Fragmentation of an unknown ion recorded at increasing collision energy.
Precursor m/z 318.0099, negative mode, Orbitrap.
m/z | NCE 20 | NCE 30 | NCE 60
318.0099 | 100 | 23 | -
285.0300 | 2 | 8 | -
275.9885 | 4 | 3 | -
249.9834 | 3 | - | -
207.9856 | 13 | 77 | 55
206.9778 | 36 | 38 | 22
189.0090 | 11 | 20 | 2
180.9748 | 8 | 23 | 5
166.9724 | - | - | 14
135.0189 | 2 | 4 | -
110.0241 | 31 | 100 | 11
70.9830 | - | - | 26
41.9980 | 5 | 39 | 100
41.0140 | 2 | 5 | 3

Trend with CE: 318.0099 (C14H9ClN3O2S-) dominant early, 41.9980 (CNO-) dominant late.
- Which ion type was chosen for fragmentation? [M-H]-
- Label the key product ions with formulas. 206.9778 C9H4ClN2S-; 110.0241 C5H4NO2-; 41.9980 CNO-
- What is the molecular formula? C14H10ClN3O2S
- Structure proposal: c1cc(Cl)ccc1-c1csc(NNC(=O)c2ccco2)n1
- Exam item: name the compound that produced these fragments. N'-[4-(4-chlorophenyl)-1,3-thiazol-2-yl]-2-furohydrazide
